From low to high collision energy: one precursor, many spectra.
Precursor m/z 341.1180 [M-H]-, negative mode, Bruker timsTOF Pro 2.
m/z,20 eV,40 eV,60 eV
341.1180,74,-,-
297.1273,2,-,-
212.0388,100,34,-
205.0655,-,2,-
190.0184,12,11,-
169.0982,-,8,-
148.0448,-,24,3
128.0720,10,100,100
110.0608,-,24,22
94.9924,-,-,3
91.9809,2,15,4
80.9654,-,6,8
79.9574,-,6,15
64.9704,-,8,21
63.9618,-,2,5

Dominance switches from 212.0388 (C9H10NO3S-) to 128.0720 (C6H10NO2-) across the collision energy range.
Fragment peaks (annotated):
212.0388 C9H10NO3S-; 190.0184 C6H8NO4S-; 148.0448 C5H10NO2S-; 128.0720 C6H10NO2-; 110.0608 C6H8NO-; 91.9809 CH2NO2S-; 79.9574 O3S-; 64.9704 HO2S-
Neutral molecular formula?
C15H22N2O5S
What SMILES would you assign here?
O=C(O)C1CCCN(S(=O)(=O)NCC(O)Cc2ccccc2)C1
